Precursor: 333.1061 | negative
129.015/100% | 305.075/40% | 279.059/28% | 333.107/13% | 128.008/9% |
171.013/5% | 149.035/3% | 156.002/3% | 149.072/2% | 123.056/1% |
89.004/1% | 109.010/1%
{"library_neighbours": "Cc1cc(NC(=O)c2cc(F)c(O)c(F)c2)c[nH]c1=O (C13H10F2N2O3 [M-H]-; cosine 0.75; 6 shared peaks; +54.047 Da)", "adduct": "[M-H]-", "candidate_formulas": "C10H16F2N8OS (-0.6 ppm), C17H16F2N2O3 (+1.4 ppm), C12H16F6N2O2 (+5.3 ppm), C12H25ClFO5P (+6.5 ppm); 74 CHNOPSFCl formulas within 10 ppm", "formula": "C17H16F2N2O3", "fragments": "305.075 C15H11F2N2O3-; 279.059 C13H9F2N2O3-; 171.013 C7H3F2NO2-; 128.008 C6H2F2O-", "neutral_losses": "C2H4 (ethylene) to 305.075", "rdbe": "10", "smiles": "c1c(C(=O)NCc2ccnc(OC3CCC3)c2)cc(F)c(O)c1F", "instrument": "Bruker timsTOF Pro 2", "collision_energy": "40 eV", "ccs": "187.8"}
